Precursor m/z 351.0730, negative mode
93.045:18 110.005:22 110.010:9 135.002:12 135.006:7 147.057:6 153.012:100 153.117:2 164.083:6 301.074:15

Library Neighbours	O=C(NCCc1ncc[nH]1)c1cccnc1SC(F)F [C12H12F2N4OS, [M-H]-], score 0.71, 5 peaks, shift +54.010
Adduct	[M-H]-
Formula	C15H14F2N4O2S
Groups	amide, thioether, pyridine
Smiles	O=C(CCNC(=O)c1cccnc1SC(F)F)Nc1ccncc1
Name	3-({2-[(difluoromethyl)sulfanyl]pyridin-3-yl}formamido)-N-(pyridin-4-yl)propanamide
Instrument	Bruker timsTOF Pro 2
Collision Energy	40 eV
Ccs	187.1
